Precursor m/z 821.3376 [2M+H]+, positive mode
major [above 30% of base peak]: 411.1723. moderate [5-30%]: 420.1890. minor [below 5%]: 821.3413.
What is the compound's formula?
C23H23FN2O4
Instrument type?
Bruker timsTOF Pro 2
CE:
20 eV
Collision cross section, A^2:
283.4
